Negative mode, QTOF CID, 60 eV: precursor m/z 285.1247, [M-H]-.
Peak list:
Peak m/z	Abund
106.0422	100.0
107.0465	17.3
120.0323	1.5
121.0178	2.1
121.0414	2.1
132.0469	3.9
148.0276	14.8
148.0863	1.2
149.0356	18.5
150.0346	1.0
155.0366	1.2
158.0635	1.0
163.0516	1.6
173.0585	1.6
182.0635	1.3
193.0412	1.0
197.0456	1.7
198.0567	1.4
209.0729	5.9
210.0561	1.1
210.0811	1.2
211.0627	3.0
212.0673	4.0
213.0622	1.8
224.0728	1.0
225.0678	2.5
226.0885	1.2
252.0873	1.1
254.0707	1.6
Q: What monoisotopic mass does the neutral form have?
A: 286.1317
Q: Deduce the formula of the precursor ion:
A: C16H17N2O3-
Q: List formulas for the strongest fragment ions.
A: 209.0729 C13H9N2O-; 149.0356 C7H5N2O2-; 148.0276 C7H4N2O2-; 132.0469 C8H6NO-; 106.0422 C7H6O-
Q: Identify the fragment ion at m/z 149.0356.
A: C7H5N2O2-
Q: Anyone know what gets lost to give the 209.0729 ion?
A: C3H8O2
Q: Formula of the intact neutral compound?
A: C16H18N2O3
Q: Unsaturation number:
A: 9
Q: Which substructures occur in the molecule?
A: amide, methoxy, benzene ring, pyridine
Q: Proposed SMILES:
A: COc1cc(C(=O)Nc2cn(C)c(=O)cc2C)ccc1C
